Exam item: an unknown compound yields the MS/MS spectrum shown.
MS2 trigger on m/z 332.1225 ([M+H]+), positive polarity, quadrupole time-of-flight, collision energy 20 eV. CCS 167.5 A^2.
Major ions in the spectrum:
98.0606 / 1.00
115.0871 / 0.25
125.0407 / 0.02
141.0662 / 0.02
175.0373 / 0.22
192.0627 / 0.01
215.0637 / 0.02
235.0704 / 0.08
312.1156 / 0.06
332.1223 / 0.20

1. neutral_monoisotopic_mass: 331.1144
2. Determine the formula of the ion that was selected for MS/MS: C14H17F3N3O3+
3. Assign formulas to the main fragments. 312.1156 C14H16F2N3O3+; 235.0704 C9H10F3N2O2+; 175.0373 C8H6F3O+; 115.0871 C5H11N2O+; 98.0606 C5H8NO+
4. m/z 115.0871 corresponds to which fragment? C5H11N2O+
5. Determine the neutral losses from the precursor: FH (hydrogen fluoride) to 312.1156
6. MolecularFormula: C14H16F3N3O3
7. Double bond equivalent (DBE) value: 7
8. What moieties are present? lactam, urea, benzene ring, aryl fluoride
9. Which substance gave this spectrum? 1-{[4-(difluoromethoxy)-3-fluorophenyl]methyl}-3-[(3S)-1-methyl-5-oxopyrrolidin-3-yl]urea
10. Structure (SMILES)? CN1CC(NC(=O)NCc2ccc(OC(F)F)c(F)c2)CC1=O
